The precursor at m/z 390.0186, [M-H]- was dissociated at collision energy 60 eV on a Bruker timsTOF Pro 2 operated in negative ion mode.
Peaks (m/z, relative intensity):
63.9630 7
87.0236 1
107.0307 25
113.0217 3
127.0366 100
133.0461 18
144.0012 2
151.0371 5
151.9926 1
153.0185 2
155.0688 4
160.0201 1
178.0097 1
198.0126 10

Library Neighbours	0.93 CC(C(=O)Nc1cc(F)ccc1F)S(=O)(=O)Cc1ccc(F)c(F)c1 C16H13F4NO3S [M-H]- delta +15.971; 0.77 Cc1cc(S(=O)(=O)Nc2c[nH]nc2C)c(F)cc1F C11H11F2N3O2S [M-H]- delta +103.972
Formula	C16H13ClF3NO3S
Fragments	198.0126 C9H6ClFNO-, 127.0366 C7H5F2-, 107.0307 C7H4F-
Smiles	Fc1ccc(CS(=O)(=O)C(C)C(=O)Nc2ccc(Cl)cc2F)cc1F
Name	N-(4-chloro-2-fluorophenyl)-2-[(3,4-difluorophenyl)methanesulfonyl]propanamide
